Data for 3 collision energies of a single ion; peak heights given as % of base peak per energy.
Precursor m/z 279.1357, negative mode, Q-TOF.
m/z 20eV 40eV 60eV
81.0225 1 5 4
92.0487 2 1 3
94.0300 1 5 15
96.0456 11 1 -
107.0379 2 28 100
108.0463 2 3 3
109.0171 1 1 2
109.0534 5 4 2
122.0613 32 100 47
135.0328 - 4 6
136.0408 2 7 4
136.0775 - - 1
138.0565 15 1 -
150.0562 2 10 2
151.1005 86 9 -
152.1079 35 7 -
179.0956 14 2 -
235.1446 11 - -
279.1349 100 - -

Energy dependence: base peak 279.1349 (C14H19N2O4-) at low CE -> 107.0379 (C6H5NO-) at high CE.
adduct	[M-H]-
fragments	235.1446 C13H19N2O2-, 179.0956 C10H13NO2-, 138.0565 C7H8NO2-, 122.0613 C7H8NO-, 107.0379 C6H5NO-, 96.0456 C5H6NO-, 94.0300 C5H4NO-
formula	C14H20N2O4
smiles	CCC(CC)c1cc(C(=O)N(CC(=O)O)C2CC2)on1
